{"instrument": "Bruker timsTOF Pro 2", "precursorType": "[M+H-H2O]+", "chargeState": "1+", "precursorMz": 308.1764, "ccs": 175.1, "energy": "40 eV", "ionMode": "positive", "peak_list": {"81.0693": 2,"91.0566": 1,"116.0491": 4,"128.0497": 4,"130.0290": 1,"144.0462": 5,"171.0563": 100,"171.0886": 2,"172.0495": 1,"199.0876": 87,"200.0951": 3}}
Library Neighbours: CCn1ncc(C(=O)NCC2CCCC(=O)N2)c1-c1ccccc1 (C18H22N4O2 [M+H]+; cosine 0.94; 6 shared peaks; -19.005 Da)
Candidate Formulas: C19H23N3O2 (+2.0 ppm), C9H24FN9OS (-3.6 ppm), C14H23F4N3O (+6.0 ppm); 27 CHNOPSFCl formulas within 10 ppm
Formula: C19H23N3O2
Smiles: CCn1ncc(C(=O)N2CCC(O)(C3CC3)C2)c1-c1ccccc1
